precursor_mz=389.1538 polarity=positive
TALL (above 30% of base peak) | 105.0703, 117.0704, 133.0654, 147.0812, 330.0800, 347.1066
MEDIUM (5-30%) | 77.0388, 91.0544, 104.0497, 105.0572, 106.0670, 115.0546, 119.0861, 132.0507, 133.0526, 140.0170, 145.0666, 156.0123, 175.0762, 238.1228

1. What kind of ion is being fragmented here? [M+H]+
2. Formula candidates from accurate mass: C13H24N8O2S2 (+0.4 ppm), C20H24N2O4S (+2.2 ppm), C19H27Cl2FN2O (-5.0 ppm), C22H25ClO4 (+6.1 ppm), C14H29FN2O5S2 (-9.5 ppm); 125 CHNOPSFCl formulas within 10 ppm
3. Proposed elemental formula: C20H24N2O4S
4. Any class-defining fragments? 91.0544 = benzyl/tropylium
5. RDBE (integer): 10
6. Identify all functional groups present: amide; sulfonamide; benzene ring
7. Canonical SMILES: CC(C)NS(=O)(=O)c1ccc(NC(=O)COc2ccc3c(c2)CCC3)cc1
8. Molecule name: 2-(2,3-dihydro-1H-inden-5-yloxy)-N-{4-[(propan-2-yl)sulfamoyl]phenyl}acetamide
9. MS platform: Bruker timsTOF Pro 2
10. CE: stepped 20/40/60 eV
11. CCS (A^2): 207.0
